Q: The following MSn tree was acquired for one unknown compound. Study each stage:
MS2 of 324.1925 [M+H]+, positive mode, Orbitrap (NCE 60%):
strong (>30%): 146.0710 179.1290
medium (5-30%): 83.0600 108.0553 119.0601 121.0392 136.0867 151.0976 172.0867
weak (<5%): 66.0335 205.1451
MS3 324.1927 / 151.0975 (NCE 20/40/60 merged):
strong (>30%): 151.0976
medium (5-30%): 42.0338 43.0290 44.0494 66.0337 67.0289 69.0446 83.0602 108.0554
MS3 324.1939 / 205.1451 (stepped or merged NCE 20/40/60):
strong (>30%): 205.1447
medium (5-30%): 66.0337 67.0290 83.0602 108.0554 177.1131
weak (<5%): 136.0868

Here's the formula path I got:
C17H22N7+, minus C10H11N3 gives C7H11N4+
C17H22N7+, minus C6H5N3 gives C11H17N4+
Formula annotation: C17H21N7
Identified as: 2-{4-[4-(ethylamino)-6-methylpyrimidin-2-yl]piperazin-1-yl}pyridine-4-carbonitrile
Elucidated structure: CCNc1cc(C)nc(N2CCN(c3cc(C#N)ccn3)CC2)n1
